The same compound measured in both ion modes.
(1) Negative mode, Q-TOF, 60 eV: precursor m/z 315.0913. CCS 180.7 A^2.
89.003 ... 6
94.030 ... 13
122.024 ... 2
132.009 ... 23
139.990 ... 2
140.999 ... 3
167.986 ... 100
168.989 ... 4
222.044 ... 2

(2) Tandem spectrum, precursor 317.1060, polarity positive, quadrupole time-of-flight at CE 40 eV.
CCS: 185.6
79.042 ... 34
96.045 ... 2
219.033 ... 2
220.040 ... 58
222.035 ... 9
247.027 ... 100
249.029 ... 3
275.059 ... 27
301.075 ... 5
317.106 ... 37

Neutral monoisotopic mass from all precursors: 316.0986 from 315.0913 as [M-H]-, 316.0987 from 317.1060 as [M+H]+.
Q: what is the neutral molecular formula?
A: C17H17ClN2O2
Q: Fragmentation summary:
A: from the [M-H]- precursor, 167.986 C7H3ClNO2-; 132.009 C7H2NO2-; 94.030 C5H4NO-; 89.003 C6HO-
Q: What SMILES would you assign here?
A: CC(C(=O)Nc1ccc(Oc2ccncc2)c(Cl)c1)C1CC1
